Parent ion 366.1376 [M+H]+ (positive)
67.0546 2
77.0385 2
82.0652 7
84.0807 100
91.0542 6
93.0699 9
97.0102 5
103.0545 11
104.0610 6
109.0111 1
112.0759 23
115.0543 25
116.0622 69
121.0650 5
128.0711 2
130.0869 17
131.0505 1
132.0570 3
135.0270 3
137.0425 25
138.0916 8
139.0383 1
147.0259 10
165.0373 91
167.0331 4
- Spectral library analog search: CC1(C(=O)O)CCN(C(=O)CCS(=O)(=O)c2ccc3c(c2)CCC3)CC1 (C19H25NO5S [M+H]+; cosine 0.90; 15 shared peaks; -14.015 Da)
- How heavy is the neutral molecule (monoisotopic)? 365.1297
- Based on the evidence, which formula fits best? C18H23NO5S
- Structurally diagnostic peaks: 91.0542 = benzyl/tropylium
- Groups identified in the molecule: carboxylic acid, amide, sulfone, benzene ring, pyrrolidine
- 2D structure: CC1(C(=O)O)CCN(C(=O)CCS(=O)(=O)c2ccc3c(c2)CCC3)C1
- MS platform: Bruker timsTOF Pro 2
- Which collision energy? 60 eV
- CCS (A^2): 190.2
